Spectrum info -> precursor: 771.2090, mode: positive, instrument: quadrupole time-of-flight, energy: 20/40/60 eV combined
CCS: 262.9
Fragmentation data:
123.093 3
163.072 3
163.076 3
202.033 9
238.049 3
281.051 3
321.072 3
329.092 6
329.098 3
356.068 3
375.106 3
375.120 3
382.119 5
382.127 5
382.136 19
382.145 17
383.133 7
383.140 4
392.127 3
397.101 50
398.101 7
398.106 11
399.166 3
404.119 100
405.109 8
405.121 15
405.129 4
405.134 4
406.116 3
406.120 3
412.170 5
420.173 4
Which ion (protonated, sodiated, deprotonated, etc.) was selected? [2M+Na]+. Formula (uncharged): C16H20F2N2O4S. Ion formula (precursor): C32H40F4N4NaO8S2+. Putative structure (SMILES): O=C(c1cccc(S(=O)(=O)NCC2CC2)c1)N1CCC(OC(F)F)C1.
